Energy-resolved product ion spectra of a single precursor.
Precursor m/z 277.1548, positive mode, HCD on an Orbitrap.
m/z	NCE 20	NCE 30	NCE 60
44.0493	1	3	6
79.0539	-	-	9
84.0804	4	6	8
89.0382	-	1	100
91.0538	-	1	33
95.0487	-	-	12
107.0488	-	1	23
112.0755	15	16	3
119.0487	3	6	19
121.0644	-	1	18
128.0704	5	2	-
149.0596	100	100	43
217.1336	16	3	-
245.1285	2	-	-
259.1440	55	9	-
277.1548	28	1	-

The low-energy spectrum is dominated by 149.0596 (C9H9O2+), the high-energy spectrum by 89.0382 (C7H5+).
Question: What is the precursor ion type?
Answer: [M+H]+
Question: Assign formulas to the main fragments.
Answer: 259.1440 C15H19N2O2+; 217.1336 C13H17N2O+; 149.0596 C9H9O2+; 121.0644 C8H9O+; 119.0487 C8H7O+; 112.0755 C6H10NO+; 107.0488 C7H7O+; 95.0487 C6H7O+
Question: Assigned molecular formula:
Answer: C15H20N2O3
Question: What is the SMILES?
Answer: COCc1cccc(C(=O)NC2CCCN(C)C2=O)c1
